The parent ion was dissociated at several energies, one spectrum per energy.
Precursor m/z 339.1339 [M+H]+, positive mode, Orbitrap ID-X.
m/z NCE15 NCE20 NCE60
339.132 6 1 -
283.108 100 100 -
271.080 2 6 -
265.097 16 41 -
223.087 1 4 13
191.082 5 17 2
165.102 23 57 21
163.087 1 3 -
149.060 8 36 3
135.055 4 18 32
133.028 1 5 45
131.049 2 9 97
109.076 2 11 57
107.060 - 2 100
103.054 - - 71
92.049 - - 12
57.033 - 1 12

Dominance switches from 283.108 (C16H15N2O3+) to 107.060 (C6H7N2+) across the collision energy range.
Neutral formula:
C19H18N2O4
Canonical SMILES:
CCC(=O)Nc1ccc(NC(=O)CC2OC(=O)c3ccccc32)cc1
